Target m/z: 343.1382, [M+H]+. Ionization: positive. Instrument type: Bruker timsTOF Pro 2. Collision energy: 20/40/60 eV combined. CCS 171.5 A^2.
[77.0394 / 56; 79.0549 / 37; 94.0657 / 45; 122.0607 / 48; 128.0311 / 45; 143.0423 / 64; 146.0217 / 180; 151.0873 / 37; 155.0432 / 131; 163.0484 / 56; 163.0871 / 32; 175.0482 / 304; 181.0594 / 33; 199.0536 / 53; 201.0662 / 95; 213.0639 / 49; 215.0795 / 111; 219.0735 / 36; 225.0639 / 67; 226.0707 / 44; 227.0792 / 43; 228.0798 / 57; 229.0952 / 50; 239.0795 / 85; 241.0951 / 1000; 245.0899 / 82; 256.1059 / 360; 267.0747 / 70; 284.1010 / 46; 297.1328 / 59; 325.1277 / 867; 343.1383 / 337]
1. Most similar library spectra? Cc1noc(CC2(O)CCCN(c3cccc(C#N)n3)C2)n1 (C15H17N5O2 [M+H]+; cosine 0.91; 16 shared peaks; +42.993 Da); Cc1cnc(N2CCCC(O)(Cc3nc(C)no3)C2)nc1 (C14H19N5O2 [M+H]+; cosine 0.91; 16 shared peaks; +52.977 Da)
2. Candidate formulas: C10H20F6N4S (-1.1 ppm), C16H22O8 (-1.6 ppm), C15H17F3N4O2 (+1.6 ppm), C17H26O3S2 (-4.1 ppm); 68 CHNOPSFCl formulas within 10 ppm
3. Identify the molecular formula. C15H17F3N4O2
4. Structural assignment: Cc1noc(CC2(O)CCCN(c3cccc(C(F)(F)F)n3)C2)n1
